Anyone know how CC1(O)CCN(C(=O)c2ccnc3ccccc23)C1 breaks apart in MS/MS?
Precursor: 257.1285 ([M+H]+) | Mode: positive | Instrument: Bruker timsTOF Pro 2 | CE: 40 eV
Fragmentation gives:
130.066:100[C9H8N+] 129.058:37[C9H7N+] 257.129:20[C15H17N2O2+] 128.051:8[C9H6N+] 158.061:7[C10H8NO+] 171.092:7[C11H11N2+] 229.134:6[C14H17N2O+] 211.088:5[C13H11N2O+]
